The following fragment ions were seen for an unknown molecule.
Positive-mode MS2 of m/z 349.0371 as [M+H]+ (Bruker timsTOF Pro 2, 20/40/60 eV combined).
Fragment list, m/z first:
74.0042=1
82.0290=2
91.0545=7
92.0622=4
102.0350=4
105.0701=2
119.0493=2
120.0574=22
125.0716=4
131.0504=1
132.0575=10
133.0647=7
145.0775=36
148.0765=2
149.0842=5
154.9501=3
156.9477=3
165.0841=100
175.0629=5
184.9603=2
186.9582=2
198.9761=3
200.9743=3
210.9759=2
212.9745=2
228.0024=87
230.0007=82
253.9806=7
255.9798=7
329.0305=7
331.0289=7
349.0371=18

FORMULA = C13H15BrF2N2O2
NAME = 8-bromo-N-(2,2-difluoropropyl)-2,3,4,5-tetrahydro-1,4-benzoxazepine-4-carboxamide
SMILES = Brc1ccc2c(c1)OCCN(C(=O)NCC(C)(F)F)C2
